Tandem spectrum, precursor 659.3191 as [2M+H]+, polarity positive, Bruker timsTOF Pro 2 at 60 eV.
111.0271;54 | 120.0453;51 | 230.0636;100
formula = C18H23N3OS
fragments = 230.0636 C13H12NOS+, 120.0453 C7H6NO+, 111.0271 C6H7S+
groups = amide, tertiary amine, aniline nitrogen, benzene ring, piperazine, thiophene
smiles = Cc1ccc(CNc2ccc(C(=O)N3CCN(C)CC3)cc2)s1
